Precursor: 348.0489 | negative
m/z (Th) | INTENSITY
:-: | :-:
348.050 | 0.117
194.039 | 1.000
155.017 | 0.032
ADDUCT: [M-H]-
FORMULA: C15H15N3O3S2
FRAGMENTS: 194.039 C8H8N3OS-, 155.017 C7H7O2S-
SMILES: CN(Cc1nc2ccsc2c(=O)[nH]1)S(=O)(=O)Cc1ccccc1
NAME: N-methyl-N-({4-oxo-3H,4H-thieno[3,2-d]pyrimidin-2-yl}methyl)-1-phenylmethanesulfonamide
INSTRUMENT: Bruker timsTOF Pro 2
COLLISION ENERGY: 20 eV
CCS: 173.6
